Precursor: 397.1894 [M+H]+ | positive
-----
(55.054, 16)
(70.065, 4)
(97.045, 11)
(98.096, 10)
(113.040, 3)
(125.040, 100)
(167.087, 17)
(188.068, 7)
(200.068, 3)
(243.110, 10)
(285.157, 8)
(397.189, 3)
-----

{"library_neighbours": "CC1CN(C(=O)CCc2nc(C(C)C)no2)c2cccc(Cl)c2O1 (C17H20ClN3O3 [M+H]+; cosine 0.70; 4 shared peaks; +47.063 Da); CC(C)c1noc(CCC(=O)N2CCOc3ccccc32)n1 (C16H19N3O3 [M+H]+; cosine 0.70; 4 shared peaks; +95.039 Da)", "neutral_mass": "396.1825", "formula": "C21H24F4N2O", "precursor_ion": "C21H25F4N2O+", "groups": "tertiary amine, aniline nitrogen, benzene ring, piperazine, trifluoromethyl, aryl fluoride", "smiles": "Fc1ccc(OCCCCN2CCN(c3cccc(C(F)(F)F)c3)CC2)cc1", "instrument": "Orbitrap ID-X", "collision_energy": "NCE 45"}
